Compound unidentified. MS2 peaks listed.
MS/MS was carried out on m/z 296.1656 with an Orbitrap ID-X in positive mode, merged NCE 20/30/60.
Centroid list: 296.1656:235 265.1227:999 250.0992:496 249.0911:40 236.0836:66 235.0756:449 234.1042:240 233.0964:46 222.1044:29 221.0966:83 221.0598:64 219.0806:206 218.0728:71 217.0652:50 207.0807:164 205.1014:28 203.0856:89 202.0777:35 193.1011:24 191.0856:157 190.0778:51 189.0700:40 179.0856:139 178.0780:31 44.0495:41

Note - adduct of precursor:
[M+H]+
Determine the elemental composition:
C19H21NO2
What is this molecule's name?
Nuciferine
Output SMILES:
COc1cc2c3c(c1OC)-c1ccccc1CC3N(C)CC2
Which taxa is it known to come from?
Nelumbo nucifera, Colubrina faralaotra, among others
